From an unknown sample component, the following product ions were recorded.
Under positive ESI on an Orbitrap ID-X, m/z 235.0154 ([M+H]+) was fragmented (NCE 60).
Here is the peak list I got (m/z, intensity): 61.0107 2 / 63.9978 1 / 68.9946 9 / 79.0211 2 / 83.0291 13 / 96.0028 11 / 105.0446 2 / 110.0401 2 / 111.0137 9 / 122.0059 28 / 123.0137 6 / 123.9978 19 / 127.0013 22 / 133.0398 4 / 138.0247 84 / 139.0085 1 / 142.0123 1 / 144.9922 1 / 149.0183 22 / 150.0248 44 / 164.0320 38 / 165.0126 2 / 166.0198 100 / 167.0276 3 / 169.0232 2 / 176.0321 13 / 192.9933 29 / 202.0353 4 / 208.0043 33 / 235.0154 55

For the [M+H]+ case the neutral comes to 235.0154 - 1.0073 = 234.0081 Da.
Candidate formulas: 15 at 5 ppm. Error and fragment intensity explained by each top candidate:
C10H3FN2O4 +1.9 ppm, 15%
C5H6F4N2O2S -2.1 ppm, 14%
C8H5F3N2OS +2.8 ppm, 98%
C7H7ClF4O2 +4.5 ppm, 47%
m/z 122.0059 -> C6H4NS+ (from C8H5F3N2OS); no match within C7H7ClF4O2.
C8H5F3N2OS (+2.8 ppm, RDBE 6) gives the best fit to the product ions.
Proposed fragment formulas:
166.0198 C7H6N2OS+, loss of CF3
150.0248 C7H6N2S+, loss of CF3O
138.0247 C6H6N2S+, loss of C2F3O
123.0137 C6H5NS+, loss of C2HF3NO
122.0059 C6H4NS+, loss of C2H2F3NO
68.9946 CF3+, loss of C7H6N2OS
Cleavage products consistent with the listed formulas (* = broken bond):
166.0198 *Oc1ccc2nc(N)sc2c1
150.0248 *c1ccc2nc(N)sc2c1
68.9946 *C(F)(F)F
Name: riluzole; Formula: C8H5F3N2OS; SMILES: Nc1nc2ccc(OC(F)(F)F)cc2s1
What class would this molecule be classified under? Organoheterocyclic compounds / Benzothiazoles
